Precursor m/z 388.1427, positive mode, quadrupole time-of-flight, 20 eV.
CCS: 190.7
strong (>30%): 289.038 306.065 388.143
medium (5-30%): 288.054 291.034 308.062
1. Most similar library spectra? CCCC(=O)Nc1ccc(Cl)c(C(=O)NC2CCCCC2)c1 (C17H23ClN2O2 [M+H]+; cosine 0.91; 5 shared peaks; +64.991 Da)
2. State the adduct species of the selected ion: [M+H]+
3. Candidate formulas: C20H22ClN3O3 (+1.2 ppm), C10H23ClFN9O2S (-3.6 ppm), C12H27FN5O2PS2 (+6.8 ppm), C23H18FN3O2 (-7.4 ppm), C16H26ClN5S2 (+9.3 ppm); 111 CHNOPSFCl formulas within 10 ppm
4. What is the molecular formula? C20H22ClN3O3
5. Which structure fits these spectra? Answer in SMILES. Cn1ccc(C(=O)Nc2ccc(Cl)c(C(=O)NC3CCCCC3)c2)cc1=O
